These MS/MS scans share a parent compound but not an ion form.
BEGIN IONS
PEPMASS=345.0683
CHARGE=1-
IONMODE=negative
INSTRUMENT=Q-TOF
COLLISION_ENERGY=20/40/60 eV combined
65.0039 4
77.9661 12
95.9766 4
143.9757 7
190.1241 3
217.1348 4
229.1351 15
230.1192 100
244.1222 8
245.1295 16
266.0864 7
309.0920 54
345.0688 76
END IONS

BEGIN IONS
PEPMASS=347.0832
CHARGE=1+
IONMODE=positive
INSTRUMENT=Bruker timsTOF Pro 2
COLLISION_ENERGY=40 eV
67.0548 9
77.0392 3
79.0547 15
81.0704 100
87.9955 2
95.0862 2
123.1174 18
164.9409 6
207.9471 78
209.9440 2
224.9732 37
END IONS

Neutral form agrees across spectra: 346.0756 from 345.0683 as [M-H]-, 346.0759 from 347.0832 as [M+H]+.
What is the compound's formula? C14H19ClN2O4S. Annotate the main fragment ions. from the [M-H]- precursor, 309.0920 C14H17N2O4S-, 266.0864 C13H16NO3S-, 230.1192 C14H16NO2-, 143.9757 C4H2NO3S-, 77.9661 NO2S-. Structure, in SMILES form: CC(NC(=O)c1cc(S(N)(=O)=O)c(Cl)o1)C1CC2CCC1C2. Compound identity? N-(1-{bicyclo[2.2.1]heptan-2-yl}ethyl)-5-chloro-4-sulfamoylfuran-2-carboxamide.
